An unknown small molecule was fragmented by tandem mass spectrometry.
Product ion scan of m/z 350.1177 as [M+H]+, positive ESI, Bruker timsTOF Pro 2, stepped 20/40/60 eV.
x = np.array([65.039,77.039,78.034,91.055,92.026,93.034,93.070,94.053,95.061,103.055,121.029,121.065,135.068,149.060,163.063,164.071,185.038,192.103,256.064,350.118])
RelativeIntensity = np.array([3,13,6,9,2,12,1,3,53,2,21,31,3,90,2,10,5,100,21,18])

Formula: C16H19N3O4S
Groups: amide, aniline nitrogen, sulfonamide, benzene ring, pyridine
Smiles: CCOc1cccc(C(=O)NCCS(=O)(=O)Nc2ccccn2)c1
